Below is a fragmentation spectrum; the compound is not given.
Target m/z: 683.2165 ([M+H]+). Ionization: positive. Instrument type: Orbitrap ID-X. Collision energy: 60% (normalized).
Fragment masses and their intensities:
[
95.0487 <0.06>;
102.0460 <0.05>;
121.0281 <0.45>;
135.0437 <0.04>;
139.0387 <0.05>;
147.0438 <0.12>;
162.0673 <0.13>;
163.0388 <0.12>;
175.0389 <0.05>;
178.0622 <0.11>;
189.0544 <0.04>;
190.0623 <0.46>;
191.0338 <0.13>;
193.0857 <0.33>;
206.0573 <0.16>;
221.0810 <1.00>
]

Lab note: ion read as [M+H]+, so M = 683.2165 - 1.0073 = 682.2092 Da.
5 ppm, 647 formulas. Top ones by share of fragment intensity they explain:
C30H41F3O10S2 -0.1 ppm, 100%
C38H31N6O5P -0.2 ppm, 100%
C31H38O17 -2.5 ppm, 100%
Result: C31H38O17 (-2.5 ppm, RDBE 13). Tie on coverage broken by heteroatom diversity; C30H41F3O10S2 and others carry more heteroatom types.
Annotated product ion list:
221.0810 C12H13O4+, loss of C19H26O13
206.0573 C11H10O4+, loss of C20H29O13
193.0857 C11H13O3+, loss of C20H26O14
190.0623 C11H10O3+, loss of C20H29O14
121.0281 C7H5O2+, loss of C24H34O15
Substructure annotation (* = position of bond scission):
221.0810 *C(=O)C=Cc1cc(OC)c(OC)c(OC)c1
193.0857 *C=Cc1cc(OC)c(OC)c(OC)c1
121.0281 *C(=O)c1ccc(O)cc1
The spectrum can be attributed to Tenuifoliside A, C31H38O17, COc1cc(C=CC(=O)OC2C(O)C(CO)OC2(CO)OC2OC(COC(=O)c3ccc(O)cc3)C(O)C(O)C2O)cc(OC)c1OC.
Without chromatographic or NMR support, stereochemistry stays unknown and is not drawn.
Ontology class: Cinnamic acids and derivatives / Hydroxycinnamic acids and derivatives
